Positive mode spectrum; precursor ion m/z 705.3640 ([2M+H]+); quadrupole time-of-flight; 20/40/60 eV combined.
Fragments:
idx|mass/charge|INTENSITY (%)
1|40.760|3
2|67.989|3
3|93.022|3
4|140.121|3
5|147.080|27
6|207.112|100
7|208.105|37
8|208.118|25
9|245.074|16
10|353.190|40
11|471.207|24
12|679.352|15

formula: C21H24N2O3
fragments: 207.112 C11H15N2O2+, 147.080 C10H11O+, 67.989 C3O2+
groups: amide; benzene ring; pyridine
smiles: Cc1ccc2c(c1C)OCC2NC(=O)c1cc2c([nH]c1=O)CCCCC2
